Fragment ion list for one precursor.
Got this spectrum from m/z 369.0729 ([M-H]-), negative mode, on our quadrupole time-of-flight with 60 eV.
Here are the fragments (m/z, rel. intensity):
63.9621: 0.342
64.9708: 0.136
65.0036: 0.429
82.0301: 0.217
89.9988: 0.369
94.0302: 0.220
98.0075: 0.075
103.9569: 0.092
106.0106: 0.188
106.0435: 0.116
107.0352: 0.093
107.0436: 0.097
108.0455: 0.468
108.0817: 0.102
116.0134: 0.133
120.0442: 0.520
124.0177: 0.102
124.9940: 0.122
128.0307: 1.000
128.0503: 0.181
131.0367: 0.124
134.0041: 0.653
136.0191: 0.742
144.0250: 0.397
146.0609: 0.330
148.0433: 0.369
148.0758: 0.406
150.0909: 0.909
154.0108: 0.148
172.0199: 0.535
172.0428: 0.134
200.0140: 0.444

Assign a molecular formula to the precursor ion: C16H15F2N2O4S-
Loss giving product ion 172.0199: C6H12FNO3S
Which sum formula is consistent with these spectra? C16H16F2N2O4S
Double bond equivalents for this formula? 9
Functional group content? amide, sulfonamide, benzene ring, piperidine, furan, aryl fluoride
What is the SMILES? O=C(Nc1cccc(F)c1F)c1ccc(S(=O)(=O)N2CCCCC2)o1
